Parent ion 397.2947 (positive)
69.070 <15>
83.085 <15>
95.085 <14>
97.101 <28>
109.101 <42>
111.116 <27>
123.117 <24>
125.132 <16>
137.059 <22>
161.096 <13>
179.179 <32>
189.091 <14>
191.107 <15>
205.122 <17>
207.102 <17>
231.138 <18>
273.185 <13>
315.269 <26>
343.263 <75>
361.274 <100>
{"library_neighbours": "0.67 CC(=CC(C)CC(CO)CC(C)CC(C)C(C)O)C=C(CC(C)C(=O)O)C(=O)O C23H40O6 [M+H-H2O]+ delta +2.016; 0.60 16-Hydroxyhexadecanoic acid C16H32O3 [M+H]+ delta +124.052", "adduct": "[M+H]+", "candidate_formulas": "C21H42F2O2S (+0.2 ppm), C23H40O5 (-0.4 ppm), C14H34F2N10O (-2.7 ppm), C24H36N4O (-3.8 ppm); 14 CHNOPSFCl formulas within 5 ppm", "formula": "C23H40O5", "class": "Prenol lipids / Diterpenoids", "smiles": "CCC(C)CC(C)CC(CO)CC(C)C=C(C)C=C(CC(C)C(=O)O)C(=O)O", "name": "Radiclonic acid", "instrument": "Orbitrap ID-X", "collision_energy": "NCE 20%"}
